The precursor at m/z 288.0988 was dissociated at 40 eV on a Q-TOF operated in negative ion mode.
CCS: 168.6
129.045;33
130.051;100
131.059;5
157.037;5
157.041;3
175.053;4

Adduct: [M-H]-
Formula: C14H15N3O4
Fragments: 157.037 C6H7NO4-; 130.051 C5H8NO3-; 129.045 C8H5N2-
Groups: carboxylic acid; amide; pyridine; morpholine
Smiles: O=C(O)C1COCCN1C(=O)Cc1c[nH]c2ncccc12
